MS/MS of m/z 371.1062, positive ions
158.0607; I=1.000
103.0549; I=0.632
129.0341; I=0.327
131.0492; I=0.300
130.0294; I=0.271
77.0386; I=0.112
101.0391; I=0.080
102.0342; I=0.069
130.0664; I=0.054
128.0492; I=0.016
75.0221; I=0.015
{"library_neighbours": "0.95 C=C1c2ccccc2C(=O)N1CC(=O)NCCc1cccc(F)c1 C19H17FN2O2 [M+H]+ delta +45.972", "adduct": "[M+H]+", "neutral_mass": "370.0987", "candidate_formulas": "C19H18N2O4S (+0.5 ppm), C16H22ClF3O2S (+2.2 ppm), C11H22N4O6S2 (+2.3 ppm), C14H19ClN6O2S (+2.8 ppm); 138 CHNOPSFCl formulas within 10 ppm", "formula": "C19H18N2O4S", "diagnostic_ions": "77.0386 = phenyl", "smiles": "C=C1c2ccccc2C(=O)N1CC(=O)Nc1ccc(S(=O)(=O)CC)cc1", "name": "N-[4-(ethanesulfonyl)phenyl]-2-(1-methylidene-3-oxo-2,3-dihydro-1H-isoindol-2-yl)acetamide", "instrument": "Bruker timsTOF Pro 2", "collision_energy": "60 eV", "ccs": "187.1"}
